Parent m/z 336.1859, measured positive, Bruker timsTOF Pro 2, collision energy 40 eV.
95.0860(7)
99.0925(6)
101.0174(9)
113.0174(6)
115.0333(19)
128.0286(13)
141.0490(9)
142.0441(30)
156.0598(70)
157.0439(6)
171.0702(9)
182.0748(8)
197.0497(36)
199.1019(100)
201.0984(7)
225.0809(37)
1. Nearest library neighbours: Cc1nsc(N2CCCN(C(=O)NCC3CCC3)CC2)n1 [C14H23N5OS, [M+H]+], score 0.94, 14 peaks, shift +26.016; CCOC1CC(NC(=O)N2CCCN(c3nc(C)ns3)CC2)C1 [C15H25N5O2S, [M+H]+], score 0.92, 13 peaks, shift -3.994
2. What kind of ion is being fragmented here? [M+H]+
3. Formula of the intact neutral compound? C16H25N5OS
4. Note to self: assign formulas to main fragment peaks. 225.0809 C9H13N4OS+; 199.1019 C8H15N4S+; 197.0497 C7H9N4OS+; 156.0598 C6H10N3S+; 142.0441 C5H8N3S+
5. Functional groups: urea
6. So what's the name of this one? N-[(cyclohex-3-en-1-yl)methyl]-4-(3-methyl-1,2,4-thiadiazol-5-yl)-1,4-diazepane-1-carboxamide
7. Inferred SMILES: Cc1nsc(N2CCCN(C(=O)NCC3CC=CCC3)CC2)n1
